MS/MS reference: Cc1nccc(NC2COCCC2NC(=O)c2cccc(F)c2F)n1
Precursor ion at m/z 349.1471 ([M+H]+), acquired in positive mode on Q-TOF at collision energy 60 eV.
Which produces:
strong (>30%): 110.072 113.020 [C6H3F2+] 141.016 [C7H3F2O+]
medium (5-30%): 83.049 [C5H7O+] 93.045 [C5H5N2+] 95.061 [C5H7N2+] 122.072 136.087 [C7H10N3+]
CCS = 181.8
